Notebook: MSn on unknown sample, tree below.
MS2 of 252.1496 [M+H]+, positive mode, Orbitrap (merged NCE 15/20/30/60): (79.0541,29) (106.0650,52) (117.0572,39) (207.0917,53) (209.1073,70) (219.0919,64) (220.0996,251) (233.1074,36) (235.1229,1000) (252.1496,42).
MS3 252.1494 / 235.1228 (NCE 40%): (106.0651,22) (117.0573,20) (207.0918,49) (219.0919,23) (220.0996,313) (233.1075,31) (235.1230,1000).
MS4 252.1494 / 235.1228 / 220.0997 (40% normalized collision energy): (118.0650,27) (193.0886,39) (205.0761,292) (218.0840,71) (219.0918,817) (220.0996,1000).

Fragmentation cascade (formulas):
C16H18N3+, minus H3N gives C16H15N2+, minus CH3 gives C15H12N2+
{"formula": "C16H17N3", "smiles": "Cc1cccc2nc(C(C)N)n(-c3ccccc3)c12", "name": "(R)-1-(7-METHYL-1-PHENYL-1H-BENZO[D]IMIDAZOL-2-YL)ETHANAMINE"}
